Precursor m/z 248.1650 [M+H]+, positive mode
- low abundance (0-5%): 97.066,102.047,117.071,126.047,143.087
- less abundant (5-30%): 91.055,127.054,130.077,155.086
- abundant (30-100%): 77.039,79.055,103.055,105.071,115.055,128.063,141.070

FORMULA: C15H21NO2
DIAGNOSTIC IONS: 77.039 = phenyl
SMILES: CC(=O)NCC1(c2ccccc2C)CCOCC1
INSTRUMENT: Bruker timsTOF Pro 2
COLLISION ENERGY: 60 eV
CCS: 155.7
